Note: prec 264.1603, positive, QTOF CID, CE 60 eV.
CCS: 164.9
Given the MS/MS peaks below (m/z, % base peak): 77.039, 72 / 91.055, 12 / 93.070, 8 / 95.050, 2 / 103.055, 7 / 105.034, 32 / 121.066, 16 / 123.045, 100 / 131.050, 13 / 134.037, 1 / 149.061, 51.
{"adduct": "[M+H]+", "formula": "C15H21NO3", "groups": "alcohol; secondary amine; benzene ring", "smiles": "OC1CCCCC1NCc1ccc2c(c1)OCCO2"}
